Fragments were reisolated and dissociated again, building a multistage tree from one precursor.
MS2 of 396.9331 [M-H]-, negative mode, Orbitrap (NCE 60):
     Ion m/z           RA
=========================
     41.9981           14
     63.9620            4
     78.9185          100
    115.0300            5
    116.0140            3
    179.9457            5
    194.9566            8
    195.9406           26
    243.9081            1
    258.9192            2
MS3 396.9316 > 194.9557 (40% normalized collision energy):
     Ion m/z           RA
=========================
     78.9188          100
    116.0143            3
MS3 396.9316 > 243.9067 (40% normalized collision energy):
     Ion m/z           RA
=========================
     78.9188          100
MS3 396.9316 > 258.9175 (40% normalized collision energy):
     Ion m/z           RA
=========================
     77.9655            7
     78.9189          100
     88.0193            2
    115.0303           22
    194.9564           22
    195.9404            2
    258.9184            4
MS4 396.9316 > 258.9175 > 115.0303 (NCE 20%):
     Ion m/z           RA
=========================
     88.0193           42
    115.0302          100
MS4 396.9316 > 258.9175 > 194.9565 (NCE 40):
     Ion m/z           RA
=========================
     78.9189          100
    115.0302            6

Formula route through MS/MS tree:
C14H10BrN2O3S2- -(C7H7NOS)-> C7H3BrNO2S-
C14H10BrN2O3S2- -(C7H6OS)-> C7H4BrN2O2S-
Identify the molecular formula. C14H11BrN2O3S2. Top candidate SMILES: Cc1sccc1CC(=O)NS(=O)(=O)c1cc(Br)cc(C#N)c1.
